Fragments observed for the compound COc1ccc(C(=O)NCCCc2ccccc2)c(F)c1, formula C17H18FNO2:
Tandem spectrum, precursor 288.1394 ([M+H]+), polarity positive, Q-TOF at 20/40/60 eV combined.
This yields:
91.055 = 18
95.030 = 5
110.017 = 7
153.036 = 100
288.140 = 29
